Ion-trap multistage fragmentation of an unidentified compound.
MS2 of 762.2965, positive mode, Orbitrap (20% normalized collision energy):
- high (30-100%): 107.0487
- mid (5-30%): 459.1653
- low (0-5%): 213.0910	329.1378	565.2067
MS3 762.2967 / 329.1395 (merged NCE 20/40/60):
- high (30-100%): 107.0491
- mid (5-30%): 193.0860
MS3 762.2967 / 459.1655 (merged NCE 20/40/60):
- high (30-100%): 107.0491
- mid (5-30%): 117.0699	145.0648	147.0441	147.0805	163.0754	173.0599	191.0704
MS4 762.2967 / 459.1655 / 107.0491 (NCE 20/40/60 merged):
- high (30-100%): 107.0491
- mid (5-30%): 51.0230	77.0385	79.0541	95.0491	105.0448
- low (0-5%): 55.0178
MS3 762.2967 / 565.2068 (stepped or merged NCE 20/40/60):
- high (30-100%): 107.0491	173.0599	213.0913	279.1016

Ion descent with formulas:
C37H48NO16+, minus C18H27NO11 gives C19H21O5+
C37H48NO16+, minus C13H21NO7 gives C24H27O9+, minus C17H20O8 gives C7H7O+
C37H48NO16+, minus C6H15NO6 gives C31H33O10+
1. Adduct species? [M+NH4]+
2. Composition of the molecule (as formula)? C37H44O16
3. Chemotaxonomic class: Organooxygen compounds / Carbohydrates and carbohydrate conjugates
4. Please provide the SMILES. c1(CC(O)(C(=O)OCc2ccc(OC3OC(CO)C(O)C(O)C3O)cc2)C(C)OC(=O)C(O)(Cc2ccc(O)cc2)C(C)OC(C)=O)ccc(O)cc1
